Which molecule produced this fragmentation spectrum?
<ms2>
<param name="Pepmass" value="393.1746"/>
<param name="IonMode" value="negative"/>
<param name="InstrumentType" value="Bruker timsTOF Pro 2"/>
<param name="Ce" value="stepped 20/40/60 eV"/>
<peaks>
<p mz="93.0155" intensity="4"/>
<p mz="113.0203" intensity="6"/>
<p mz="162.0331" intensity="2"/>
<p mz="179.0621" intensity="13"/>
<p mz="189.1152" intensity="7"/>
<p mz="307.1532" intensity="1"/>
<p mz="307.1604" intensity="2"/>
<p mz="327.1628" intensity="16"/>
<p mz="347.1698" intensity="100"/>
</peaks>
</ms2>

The [M+HCOO]- assignment implies a neutral mass of 393.1746 - 44.9982 = 348.1764 Da.
45 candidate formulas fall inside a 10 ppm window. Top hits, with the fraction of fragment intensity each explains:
C18H22F2N4O +0.7 ppm, 100%
C15H23F3N4O2 -2.6 ppm, 100%
C16H27F2N2O2P -4.1 ppm, 100%
C10H21FN10O3 -5.2 ppm, 100%
C18H25FN4S -5.7 ppm, 100%
No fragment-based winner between C18H22F2N4O and C15H23F3N4O2; C18H22F2N4O is assigned (+0.7 ppm, RDBE 9).
Annotated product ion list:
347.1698 C18H21F2N4O-, loss of formic acid from the adduct (CH2O2)
327.1628 C18H20FN4O-, loss of CH3FO2
179.0621 C9H8FN2O-, loss of C10H15FN2O2
113.0203 C6H3F2-, loss of C13H20N4O3
In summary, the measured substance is CC(NC(=O)N1CCCC1Cc1ccnn1C)c1cccc(F)c1F, of composition C18H22F2N4O.
